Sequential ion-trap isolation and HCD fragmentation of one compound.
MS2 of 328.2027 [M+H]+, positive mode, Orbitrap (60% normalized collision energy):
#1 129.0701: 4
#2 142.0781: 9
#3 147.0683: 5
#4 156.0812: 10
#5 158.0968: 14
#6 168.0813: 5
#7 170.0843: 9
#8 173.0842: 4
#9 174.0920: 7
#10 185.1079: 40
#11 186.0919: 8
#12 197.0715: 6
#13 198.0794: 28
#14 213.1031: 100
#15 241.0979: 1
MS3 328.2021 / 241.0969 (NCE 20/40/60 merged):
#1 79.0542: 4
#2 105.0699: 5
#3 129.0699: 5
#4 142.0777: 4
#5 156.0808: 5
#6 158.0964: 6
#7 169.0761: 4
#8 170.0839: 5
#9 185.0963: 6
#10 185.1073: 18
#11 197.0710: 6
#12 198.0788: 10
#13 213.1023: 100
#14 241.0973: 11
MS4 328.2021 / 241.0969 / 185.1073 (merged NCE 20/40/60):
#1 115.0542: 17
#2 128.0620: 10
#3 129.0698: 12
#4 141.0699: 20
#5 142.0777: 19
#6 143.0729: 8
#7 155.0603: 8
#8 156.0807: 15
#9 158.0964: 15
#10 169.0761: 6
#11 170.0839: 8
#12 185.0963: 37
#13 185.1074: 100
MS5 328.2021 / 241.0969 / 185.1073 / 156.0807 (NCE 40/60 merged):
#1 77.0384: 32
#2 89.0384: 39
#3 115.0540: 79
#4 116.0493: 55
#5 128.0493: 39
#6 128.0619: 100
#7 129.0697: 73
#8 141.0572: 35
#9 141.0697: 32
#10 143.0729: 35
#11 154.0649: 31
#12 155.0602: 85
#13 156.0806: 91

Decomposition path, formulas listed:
C19H26N3O2+, minus C5H13N gives C14H13N2O2+, minus C2O2 gives C12H13N2+, minus CH3N gives C11H10N+
FORMULA: C19H25N3O2
SMILES: C(CC(C)C)NC(=O)Cn1nc(-c2ccc(C)c(C)c2)ccc1=O
NAME: 2-[3-(3,4-dimethylphenyl)-6-oxo-1,6-dihydropyridazin-1-yl]-N-(3-methylbutyl)acetamide
